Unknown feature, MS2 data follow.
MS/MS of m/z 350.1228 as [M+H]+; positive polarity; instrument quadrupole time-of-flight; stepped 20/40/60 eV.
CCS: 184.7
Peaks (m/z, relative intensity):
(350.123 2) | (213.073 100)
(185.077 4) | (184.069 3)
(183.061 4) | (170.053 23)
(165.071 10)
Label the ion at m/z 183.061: C13H8F+. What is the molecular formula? C18H20FNO3S. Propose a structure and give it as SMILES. CCS(=O)(=O)CCNC(=O)c1ccc(-c2ccc(C)cc2)cc1F.
